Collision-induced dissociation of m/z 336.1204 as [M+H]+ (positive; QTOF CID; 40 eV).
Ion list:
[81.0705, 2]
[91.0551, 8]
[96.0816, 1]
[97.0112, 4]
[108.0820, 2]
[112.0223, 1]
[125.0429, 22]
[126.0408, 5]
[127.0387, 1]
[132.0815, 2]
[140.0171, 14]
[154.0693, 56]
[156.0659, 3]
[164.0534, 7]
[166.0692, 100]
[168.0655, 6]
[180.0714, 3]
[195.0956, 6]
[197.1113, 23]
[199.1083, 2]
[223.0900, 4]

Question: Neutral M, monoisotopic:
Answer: 335.1126
Question: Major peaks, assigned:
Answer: 197.1113 C10H17N2S+; 166.0692 C9H12NS+; 154.0693 C8H12NS+
Question: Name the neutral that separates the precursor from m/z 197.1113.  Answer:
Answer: C6H5NOS
Question: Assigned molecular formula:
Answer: C16H21N3OS2
Question: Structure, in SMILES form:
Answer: Cc1nc2c(s1)CCCC2CN(C)C(=O)Nc1cscc1C
